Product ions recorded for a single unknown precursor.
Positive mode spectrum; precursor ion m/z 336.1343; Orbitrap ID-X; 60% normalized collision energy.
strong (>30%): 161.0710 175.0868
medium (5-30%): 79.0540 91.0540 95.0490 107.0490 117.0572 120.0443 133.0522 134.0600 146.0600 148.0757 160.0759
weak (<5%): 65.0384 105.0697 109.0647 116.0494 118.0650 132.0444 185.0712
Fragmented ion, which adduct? [M+H]+. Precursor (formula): C19H18N3O3+. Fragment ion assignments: 175.0868 C10H11N2O+; 161.0710 C9H9N2O+; 146.0600 C9H8NO+; 107.0490 C7H7O+; 91.0540 C7H7+. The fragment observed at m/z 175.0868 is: C10H11N2O+. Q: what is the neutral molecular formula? C19H17N3O3. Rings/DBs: 13. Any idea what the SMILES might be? COc1ccccc1-c1cc(CNc2nc3cc(C)ccc3o2)on1.
